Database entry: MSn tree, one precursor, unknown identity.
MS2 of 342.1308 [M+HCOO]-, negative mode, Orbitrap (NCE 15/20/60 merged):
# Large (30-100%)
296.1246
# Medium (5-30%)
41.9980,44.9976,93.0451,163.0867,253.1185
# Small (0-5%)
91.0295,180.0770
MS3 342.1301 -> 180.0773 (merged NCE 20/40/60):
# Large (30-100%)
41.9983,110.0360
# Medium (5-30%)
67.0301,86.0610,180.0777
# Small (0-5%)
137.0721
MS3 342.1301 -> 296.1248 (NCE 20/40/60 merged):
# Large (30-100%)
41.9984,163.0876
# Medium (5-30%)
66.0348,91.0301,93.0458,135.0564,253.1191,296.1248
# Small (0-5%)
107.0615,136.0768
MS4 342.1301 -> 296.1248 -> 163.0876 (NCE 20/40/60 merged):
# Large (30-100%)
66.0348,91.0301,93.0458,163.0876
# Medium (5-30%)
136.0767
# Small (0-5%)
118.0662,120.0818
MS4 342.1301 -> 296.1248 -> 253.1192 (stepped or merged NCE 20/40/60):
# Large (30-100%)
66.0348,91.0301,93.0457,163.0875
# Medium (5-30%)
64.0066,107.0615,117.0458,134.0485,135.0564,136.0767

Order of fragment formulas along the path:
C14H20N3O7- -(C6H10O5)-> C8H10N3O2-
C14H20N3O7- -(CH2O2)-> C13H18N3O5- -(CHNO)-> C12H17N2O4-
- Determine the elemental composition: C13H19N3O5
- Can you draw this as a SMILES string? CC(C)C(=O)Nc1ccn(C2CC(O)C(CO)O2)c(=O)n1
